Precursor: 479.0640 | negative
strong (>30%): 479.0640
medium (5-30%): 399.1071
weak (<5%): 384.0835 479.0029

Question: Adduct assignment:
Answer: [M-H]-
Question: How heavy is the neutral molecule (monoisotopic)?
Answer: 480.0726
Question: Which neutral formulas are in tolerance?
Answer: C12H23Cl2F4N4O5P (-1.4 ppm), C21H20O11S (-2.8 ppm), C12H15Cl2F5N10O (-3.1 ppm), C16H26ClFO9S2 (+4.6 ppm); 256 CHNOPSFCl formulas within 5 ppm
Question: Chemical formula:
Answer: C21H20O11S
Question: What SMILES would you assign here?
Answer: COc1c2c(c(O)c3c(=O)c4c(OC)c(OS(=O)(=O)O)ccc4oc13)C1CCCC(C)(O2)O1
Question: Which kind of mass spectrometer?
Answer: Orbitrap ID-X
Question: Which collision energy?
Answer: NCE 20
